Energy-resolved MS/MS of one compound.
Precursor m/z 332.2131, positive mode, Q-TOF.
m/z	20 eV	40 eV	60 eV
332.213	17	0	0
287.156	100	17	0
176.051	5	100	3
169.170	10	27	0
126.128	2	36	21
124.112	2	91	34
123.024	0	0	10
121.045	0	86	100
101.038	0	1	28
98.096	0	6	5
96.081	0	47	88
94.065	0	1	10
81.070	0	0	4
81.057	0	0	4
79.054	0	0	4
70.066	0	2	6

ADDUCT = [M+H]+
FRAGMENTS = 287.156 C17H20FN2O+, 176.051 C10H7FNO+, 169.170 C10H21N2+, 126.128 C8H16N+, 124.112 C8H14N+, 96.081 C6H10N+
FORMULA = C19H26FN3O
SMILES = CN(C)CCC1CCN(Cc2ncc(-c3cccc(F)c3)o2)CC1
